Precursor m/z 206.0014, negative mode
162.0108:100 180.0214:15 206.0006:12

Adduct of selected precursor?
[M-H]-
Theoretical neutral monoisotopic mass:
207.0087
Formulas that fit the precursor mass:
C10H6ClNO2 (-0.1 ppm), C5H3F2N3O4 (-2.3 ppm), C5H9ClF3NS (-4.6 ppm); 8 CHNOPSFCl formulas within 5 ppm
Q: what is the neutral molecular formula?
C10H6ClNO2
Major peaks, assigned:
162.0108 C9H5ClN-
Tentative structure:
O=C(O)c1ccc(Cl)c2ncccc12
Instrument:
Orbitrap ID-X
Collision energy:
NCE 20
